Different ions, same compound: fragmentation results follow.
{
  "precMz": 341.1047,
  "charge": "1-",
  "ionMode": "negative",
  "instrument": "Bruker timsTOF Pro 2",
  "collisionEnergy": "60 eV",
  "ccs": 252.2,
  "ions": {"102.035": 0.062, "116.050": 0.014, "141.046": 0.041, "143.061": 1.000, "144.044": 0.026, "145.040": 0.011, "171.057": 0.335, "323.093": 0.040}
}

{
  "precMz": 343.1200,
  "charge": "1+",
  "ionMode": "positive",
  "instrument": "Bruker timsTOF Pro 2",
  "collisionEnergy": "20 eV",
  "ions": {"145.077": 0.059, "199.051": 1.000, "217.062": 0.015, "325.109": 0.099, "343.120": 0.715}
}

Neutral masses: 342.1120 from 341.1047 as [M-H]-; 342.1127 from 343.1200 as [M+H]+.
Formula: C20H14N4O2
Fragments: from the [M-H]- precursor, 323.093 C20H11N4O-, 171.057 C10H7N2O-, 143.061 C9H7N2-, 141.046 C9H5N2-
Smiles: O=C(Nc1cccc2cccnc12)c1ccc(-c2ccccn2)[nH]c1=O
